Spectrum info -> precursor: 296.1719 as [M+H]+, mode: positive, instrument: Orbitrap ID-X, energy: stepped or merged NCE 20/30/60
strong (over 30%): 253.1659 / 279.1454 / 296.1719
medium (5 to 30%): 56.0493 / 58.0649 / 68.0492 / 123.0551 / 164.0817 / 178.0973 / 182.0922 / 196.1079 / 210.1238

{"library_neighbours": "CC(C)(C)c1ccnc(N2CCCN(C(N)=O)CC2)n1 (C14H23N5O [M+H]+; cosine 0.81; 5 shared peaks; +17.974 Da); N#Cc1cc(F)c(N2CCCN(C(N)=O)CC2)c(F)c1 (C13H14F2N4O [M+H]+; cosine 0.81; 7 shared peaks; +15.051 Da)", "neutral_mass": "295.1644", "candidate_formulas": "C13H21N5O3 (+0.6 ppm), C13H29NO2S2 (+2.2 ppm), C8H22ClN9O (+3.5 ppm); 6 CHNOPSFCl formulas within 5 ppm", "formula": "C13H21N5O3", "precursor_ion": "C13H22N5O3+", "fragments": "279.1454 C13H19N4O3+; 253.1659 C12H21N4O2+; 210.1238 C10H16N3O2+; 196.1079 C9H14N3O2+; 182.0922 C8H12N3O2+; 178.0973 C9H12N3O+; 164.0817 C8H10N3O+; 56.0493 C3H6N+", "neutral_losses": "H3N (ammonia) to 279.1454, CHNO (isocyanic acid) to 253.1659", "smiles": "COCc1nc(OC)cc(N2CCCN(C(N)=O)CC2)n1", "name": "4-[6-methoxy-2-(methoxymethyl)pyrimidin-4-yl]-1,4-diazepane-1-carboxamide"}
